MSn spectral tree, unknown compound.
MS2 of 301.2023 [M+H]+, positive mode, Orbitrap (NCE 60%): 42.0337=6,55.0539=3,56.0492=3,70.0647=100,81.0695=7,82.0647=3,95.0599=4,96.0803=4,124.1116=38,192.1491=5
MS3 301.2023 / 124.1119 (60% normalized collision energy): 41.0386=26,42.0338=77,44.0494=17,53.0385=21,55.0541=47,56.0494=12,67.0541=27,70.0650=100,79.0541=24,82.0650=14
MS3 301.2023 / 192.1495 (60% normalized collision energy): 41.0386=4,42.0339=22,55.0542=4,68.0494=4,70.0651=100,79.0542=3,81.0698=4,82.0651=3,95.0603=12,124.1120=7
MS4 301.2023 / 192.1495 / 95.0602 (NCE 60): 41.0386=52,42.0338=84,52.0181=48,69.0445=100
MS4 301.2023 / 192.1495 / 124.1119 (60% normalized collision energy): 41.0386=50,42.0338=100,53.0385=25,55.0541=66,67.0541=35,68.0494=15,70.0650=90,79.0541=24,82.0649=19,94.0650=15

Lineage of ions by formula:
C17H25N4O+, minus C9H11N3O gives C8H14N+
C17H25N4O+, minus C6H7NO gives C11H18N3+, minus C6H11N gives C5H7N2+
C17H25N4O+, minus C6H7NO gives C11H18N3+, minus C3H4N2 gives C8H14N+
formula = C17H24N4O
smiles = Cc1cccc(OCC2CCCN(CCn3cccn3)C2)n1
